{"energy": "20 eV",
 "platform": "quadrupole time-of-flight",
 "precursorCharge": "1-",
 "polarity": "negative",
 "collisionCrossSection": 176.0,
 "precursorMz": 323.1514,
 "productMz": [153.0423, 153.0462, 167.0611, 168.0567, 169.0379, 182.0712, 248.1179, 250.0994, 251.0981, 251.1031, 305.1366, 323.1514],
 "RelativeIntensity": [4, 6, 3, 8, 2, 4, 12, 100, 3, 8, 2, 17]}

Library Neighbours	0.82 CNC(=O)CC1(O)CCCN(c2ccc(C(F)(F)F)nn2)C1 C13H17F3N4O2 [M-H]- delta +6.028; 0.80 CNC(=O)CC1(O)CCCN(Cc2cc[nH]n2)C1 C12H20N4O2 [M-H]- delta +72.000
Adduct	[M-H]-
Candidate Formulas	C18H20N4O2 (+0.2 ppm), C10H22ClFN8O (-0.7 ppm), C15H29FO2S2 (-1.9 ppm), C11H25N4O5P (+7.5 ppm), C10H25ClN8S (-7.6 ppm); 32 CHNOPSFCl formulas within 10 ppm
Formula	C18H20N4O2
Smiles	CNC(=O)CC1(O)CCCN(c2c(C#N)cnc3ccccc23)C1
Name	2-[1-(3-cyanoquinolin-4-yl)-3-hydroxypiperidin-3-yl]-N-methylacetamide
